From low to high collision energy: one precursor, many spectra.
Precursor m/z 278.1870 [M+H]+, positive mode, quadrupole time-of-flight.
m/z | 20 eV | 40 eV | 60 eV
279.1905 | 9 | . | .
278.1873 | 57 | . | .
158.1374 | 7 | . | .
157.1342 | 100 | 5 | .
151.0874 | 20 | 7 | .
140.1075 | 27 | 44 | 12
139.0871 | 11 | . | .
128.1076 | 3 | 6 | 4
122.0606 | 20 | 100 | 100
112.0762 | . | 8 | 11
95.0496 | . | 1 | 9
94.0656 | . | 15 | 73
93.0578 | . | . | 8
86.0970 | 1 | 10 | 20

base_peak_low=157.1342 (C8H17N2O+); base_peak_high=122.0606 (C7H8NO+)
Question: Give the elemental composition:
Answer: C15H23N3O2
Question: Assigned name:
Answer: 3-{[(3-hydroxy-6-methylpyridin-2-yl)methyl]amino}-1-(piperidin-1-yl)propan-1-one
Question: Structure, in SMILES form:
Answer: Cc1ccc(O)c(CNCCC(=O)N2CCCCC2)n1
